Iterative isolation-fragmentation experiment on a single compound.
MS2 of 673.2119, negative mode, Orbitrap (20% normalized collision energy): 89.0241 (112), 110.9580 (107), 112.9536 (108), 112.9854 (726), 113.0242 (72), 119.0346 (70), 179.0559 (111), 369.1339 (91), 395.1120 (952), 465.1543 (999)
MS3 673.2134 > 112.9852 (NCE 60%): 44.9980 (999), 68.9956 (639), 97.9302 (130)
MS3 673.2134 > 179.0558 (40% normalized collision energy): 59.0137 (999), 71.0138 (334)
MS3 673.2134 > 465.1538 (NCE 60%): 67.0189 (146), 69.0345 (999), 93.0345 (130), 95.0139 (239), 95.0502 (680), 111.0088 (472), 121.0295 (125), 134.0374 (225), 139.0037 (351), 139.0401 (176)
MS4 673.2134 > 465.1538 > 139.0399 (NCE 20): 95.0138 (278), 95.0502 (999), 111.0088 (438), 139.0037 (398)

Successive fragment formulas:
C33H37O15- -(C27H26O9)-> C6H11O6-
C33H37O15- -(C7H12O7)-> C26H25O8- -(C19H18O5)-> C7H7O3-
Adduct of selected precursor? [M+HCOO]-. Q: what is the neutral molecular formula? C32H36O13. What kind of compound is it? Phenylpropanoids and polyketides / Macrolides and analogues. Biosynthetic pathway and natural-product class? Terpenoids / Monoterpenoids / Secoiridoid monoterpenoids. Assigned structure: O1c2ccc(cc2)CCOC(=O)CC2C(=COC(OC3OC(CO)C(O)C(O)C3O)C2=CC)C(=O)OCCc2ccc(O)c1c2.
